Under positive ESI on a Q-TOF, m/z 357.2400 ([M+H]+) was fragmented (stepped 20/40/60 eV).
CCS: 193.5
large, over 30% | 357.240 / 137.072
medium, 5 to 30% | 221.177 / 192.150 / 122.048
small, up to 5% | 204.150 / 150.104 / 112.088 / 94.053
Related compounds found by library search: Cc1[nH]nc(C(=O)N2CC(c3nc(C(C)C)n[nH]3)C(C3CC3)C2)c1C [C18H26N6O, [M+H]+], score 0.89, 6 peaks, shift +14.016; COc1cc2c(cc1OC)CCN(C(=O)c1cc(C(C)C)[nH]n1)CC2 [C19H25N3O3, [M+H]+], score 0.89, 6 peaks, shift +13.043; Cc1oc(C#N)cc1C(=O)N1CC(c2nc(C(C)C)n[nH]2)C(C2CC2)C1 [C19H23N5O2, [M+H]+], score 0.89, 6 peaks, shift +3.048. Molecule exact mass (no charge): 356.2325. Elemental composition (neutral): C19H28N6O. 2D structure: CC(C)c1n[nH]c(C2CN(C(=O)c3cc(C(C)C)[nH]n3)CC2C2CC2)n1.
